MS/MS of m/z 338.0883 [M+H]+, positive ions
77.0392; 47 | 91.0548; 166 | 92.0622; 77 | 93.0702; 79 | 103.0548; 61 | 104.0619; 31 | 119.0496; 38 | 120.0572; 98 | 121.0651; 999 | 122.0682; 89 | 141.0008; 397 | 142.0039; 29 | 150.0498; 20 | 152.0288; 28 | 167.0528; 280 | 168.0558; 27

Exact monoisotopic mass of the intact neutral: 337.0806
Formula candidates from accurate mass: C16H19NO3S2 (+1.2 ppm), C16H14ClF2N3O (+5.0 ppm), C11H19F4NO2S2 (+5.0 ppm), C15H16ClN3O4 (-5.7 ppm), C14H16FN5S2 (-6.2 ppm); 80 CHNOPSFCl formulas within 10 ppm
Which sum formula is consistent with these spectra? C16H19NO3S2
Note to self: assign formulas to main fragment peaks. 167.0528 C9H11OS+, 141.0008 C6H5O2S+, 91.0548 C7H7+
Diagnostic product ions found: 91.0548 = benzyl/tropylium, 77.0392 = phenyl
Putative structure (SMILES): CC(c1ccc(S(C)=O)cc1)N(C)Cc1csc(C(=O)O)c1
MS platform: Bruker timsTOF Pro 2
Collision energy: 40 eV
CCS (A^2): 184.6
